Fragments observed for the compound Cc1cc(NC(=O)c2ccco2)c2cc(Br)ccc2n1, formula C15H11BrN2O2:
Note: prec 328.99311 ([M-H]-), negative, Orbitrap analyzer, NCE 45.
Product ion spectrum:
big peaks, over 30%: [67.01829, 78.91822, 260.96589]
mid-size peaks, 5 to 30%: [328.99203]
